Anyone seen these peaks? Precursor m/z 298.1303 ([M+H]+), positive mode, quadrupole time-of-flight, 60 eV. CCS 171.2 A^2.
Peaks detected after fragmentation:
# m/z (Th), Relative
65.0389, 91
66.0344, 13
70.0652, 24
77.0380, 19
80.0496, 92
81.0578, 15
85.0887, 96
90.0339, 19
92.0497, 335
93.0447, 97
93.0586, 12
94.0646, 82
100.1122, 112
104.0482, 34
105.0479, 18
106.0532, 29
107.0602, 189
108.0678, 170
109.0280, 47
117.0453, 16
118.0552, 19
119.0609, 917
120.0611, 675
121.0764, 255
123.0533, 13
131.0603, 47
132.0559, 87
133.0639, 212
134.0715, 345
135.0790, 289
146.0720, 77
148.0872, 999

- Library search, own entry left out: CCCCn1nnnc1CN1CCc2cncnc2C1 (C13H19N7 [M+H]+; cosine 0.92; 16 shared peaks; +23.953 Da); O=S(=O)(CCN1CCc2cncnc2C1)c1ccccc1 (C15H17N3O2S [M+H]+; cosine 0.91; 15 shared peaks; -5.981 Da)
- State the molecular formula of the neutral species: C15H15N5O2
- Can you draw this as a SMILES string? Cc1ccoc1-c1nnc(CN2CCc3cncnc3C2)o1
